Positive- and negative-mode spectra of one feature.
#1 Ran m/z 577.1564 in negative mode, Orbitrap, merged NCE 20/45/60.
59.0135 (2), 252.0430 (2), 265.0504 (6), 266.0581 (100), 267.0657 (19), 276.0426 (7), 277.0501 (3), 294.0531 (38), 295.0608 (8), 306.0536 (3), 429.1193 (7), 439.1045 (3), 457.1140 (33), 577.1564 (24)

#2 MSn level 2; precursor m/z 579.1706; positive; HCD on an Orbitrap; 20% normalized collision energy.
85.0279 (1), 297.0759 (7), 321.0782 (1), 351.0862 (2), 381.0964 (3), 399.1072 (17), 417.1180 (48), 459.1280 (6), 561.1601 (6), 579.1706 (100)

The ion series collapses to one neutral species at 578.1637 from 577.1564 as [M-H]-, 578.1633 from 579.1706 as [M+H]+.
Identify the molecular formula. C27H30O14. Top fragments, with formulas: from the [M-H]- precursor, 457.1140 C23H21O10-; 295.0608 C17H11O5-; 294.0531 C17H10O5-; 267.0657 C16H11O4-; 266.0581 C16H10O4-. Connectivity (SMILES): O=c1c(-c2ccc(OC3OC(CO)C(O)C(O)C3O)cc2)coc2c(C3OC(CO)C(O)C(O)C3O)c(O)ccc12.
